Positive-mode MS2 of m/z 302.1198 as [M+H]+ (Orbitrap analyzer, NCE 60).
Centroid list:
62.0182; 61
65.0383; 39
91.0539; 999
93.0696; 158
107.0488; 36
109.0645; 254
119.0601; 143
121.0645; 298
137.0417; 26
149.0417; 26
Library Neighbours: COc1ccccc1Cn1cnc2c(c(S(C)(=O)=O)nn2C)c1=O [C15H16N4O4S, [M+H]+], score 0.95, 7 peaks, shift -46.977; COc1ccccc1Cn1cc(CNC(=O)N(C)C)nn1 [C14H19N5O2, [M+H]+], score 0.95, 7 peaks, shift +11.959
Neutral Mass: 301.1136
Formula: C17H19NO2S
Fragments: 121.0645 C8H9O+, 109.0645 C7H9O+, 93.0696 C7H9+, 91.0539 C7H7+, 65.0383 C5H5+
Diagnostic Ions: 91.0539 = benzyl/tropylium
Name: N-(2-methoxybenzyl)-2-[(4-methylphenyl)sulfanyl]acetamide
Smiles: COc1ccccc1CNC(=O)CSc1ccc(C)cc1
